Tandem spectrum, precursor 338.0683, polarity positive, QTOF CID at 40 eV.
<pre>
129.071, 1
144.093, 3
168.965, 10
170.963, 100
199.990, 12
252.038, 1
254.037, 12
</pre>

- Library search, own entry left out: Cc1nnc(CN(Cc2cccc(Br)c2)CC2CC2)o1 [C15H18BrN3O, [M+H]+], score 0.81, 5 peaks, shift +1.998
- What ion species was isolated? [M+H]+
- Mass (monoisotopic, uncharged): 337.0596
- Formula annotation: C13H14F3NO4S
- Can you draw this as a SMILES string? Cc1ccc(S(=O)(=O)NC2CC(C(=O)O)C2)cc1C(F)(F)F
